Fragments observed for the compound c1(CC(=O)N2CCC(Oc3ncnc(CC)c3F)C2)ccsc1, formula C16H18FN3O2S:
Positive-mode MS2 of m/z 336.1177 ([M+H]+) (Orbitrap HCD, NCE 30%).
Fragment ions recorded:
70.0647 / 100 C4H8N+
97.0101 / 2 C5H5S+
98.0959 / 2
143.0611 / 12 C6H8FN2O+
190.0431 / 7
194.0631 / 12 C10H12NOS+
308.0969 / 8
